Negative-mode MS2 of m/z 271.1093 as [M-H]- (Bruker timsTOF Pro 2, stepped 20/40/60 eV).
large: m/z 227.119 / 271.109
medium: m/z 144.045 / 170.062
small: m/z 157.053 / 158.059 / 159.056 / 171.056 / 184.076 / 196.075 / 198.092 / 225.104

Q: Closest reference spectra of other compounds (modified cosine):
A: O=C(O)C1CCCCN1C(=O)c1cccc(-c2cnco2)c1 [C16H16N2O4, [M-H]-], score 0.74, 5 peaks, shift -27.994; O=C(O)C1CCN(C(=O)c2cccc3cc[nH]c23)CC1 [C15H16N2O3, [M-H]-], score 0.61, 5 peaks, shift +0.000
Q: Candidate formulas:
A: C15H16N2O3 (+1.8 ppm), C13H21O4P (-4.3 ppm), C15H16F4 (-8.2 ppm), C10H22FO5P (-8.5 ppm), C10H22F2N2S2 (-9.8 ppm); 28 CHNOPSFCl formulas within 10 ppm
Q: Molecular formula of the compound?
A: C15H16N2O3
Q: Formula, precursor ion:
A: C15H15N2O3-
Q: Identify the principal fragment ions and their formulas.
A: 227.119 C14H15N2O-; 170.062 C11H8NO-; 144.045 C9H6NO-
Q: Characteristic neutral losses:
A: CO2 (carbon dioxide) to 227.119
Q: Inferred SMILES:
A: O=C(O)C1CCN(c2ccc3cccc(O)c3n2)CC1
Q: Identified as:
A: 1-(8-hydroxyquinolin-2-yl)piperidine-4-carboxylic acid
